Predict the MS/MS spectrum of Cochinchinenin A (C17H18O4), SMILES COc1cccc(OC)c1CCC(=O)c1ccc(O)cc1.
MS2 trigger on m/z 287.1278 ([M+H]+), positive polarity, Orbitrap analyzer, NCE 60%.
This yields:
strong [> 30 %] | 91.0539 [C7H7+]; 93.0696 [C7H9+]; 109.0645 [C7H9O+]
medium [5–30 %] | 65.0383 [C5H5+]; 95.0488 [C6H7O+]; 103.0539 [C8H7+]; 123.0802 [C8H11O+]; 139.0752 [C8H11O2+]; 151.0752 [C9H11O2+]
weak [≤ 5 %] | 77.0383 [C6H5+]; 121.0646 [C8H9O+]
